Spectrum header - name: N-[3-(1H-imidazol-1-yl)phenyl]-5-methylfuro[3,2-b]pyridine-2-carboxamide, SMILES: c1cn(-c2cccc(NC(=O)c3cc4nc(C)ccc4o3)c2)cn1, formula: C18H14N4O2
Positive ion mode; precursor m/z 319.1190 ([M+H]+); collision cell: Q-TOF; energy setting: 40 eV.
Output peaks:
high [> 30 %]	134.0609 [C8H8NO+],160.0400 [C9H6NO2+],186.0668 [C10H8N3O+],319.1195 [C18H15N4O2+]
mid [5–30 %]	106.0661 [C7H8N+],131.0616 [C8H7N2+],159.0796,161.0716
